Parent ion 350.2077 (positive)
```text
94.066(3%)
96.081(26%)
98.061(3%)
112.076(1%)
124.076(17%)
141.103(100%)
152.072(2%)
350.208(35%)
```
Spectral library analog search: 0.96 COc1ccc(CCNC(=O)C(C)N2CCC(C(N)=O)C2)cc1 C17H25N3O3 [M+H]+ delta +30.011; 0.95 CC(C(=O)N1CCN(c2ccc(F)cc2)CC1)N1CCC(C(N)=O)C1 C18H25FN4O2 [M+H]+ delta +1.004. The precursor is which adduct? [M+H]+. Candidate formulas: C18H27N3O4 (+0.8 ppm), C19H23N7 (-3.1 ppm), C16H32NO5P (-4.0 ppm), C19H28FN3S (+4.7 ppm), C14H23N9O2 (+8.5 ppm); 28 CHNOPSFCl formulas within 10 ppm. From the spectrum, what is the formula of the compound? C18H27N3O4. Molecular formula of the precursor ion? C18H28N3O4+. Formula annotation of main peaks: 141.103 C7H13N2O+, 124.076 C7H10NO+, 96.081 C6H10N+, 94.066 C6H8N+. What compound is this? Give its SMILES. COc1ccc(CCNC(=O)C(C)N2CCC(C(N)=O)C2)cc1OC. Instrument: Bruker timsTOF Pro 2. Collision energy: stepped 20/40/60 eV. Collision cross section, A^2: 177.3.
